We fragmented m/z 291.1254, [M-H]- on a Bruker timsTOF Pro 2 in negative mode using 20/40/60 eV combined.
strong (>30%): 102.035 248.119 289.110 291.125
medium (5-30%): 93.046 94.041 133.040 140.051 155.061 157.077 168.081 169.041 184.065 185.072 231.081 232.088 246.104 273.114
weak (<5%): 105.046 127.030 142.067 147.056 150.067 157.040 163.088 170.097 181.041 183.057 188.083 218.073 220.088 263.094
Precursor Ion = C17H15N4O-
Fragments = 273.114 C17H13N4-; 248.119 C16H14N3-; 185.072 C11H9N2O-; 157.077 C10H9N2-; 102.035 C7H4N-
Formula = C17H16N4O
Smiles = N#Cc1cccc(C2(NC(=O)CCc3cnccn3)CC2)c1
